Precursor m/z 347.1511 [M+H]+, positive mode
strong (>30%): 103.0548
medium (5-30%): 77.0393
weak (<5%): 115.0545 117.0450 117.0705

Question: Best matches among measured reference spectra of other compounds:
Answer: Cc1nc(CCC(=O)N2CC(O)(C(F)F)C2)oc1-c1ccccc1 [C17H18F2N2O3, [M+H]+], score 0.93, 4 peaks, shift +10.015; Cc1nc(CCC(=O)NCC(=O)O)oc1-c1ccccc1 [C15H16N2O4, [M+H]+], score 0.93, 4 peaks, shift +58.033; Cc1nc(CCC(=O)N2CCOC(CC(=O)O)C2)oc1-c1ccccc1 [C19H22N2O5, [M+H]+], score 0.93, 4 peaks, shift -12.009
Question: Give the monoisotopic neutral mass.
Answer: 346.1430
Question: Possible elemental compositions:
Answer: C17H27FO2S2 (+0.5 ppm), C20H18N4O2 (+2.4 ppm), C14H20F2N4O4 (-4.2 ppm); 71 CHNOPSFCl formulas within 10 ppm
Question: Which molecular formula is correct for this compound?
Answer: C20H18N4O2
Question: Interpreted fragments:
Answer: 77.0393 C6H5+
Question: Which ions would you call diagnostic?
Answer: 77.0393 = phenyl
Question: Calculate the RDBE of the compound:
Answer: 14
Question: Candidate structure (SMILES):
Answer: o1c(CCC(=O)Nc2ccc3c[nH]nc3c2)nc(C)c1-c1ccccc1
Question: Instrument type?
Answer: Bruker timsTOF Pro 2
Question: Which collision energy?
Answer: 60 eV
Question: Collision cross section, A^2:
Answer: 192.2
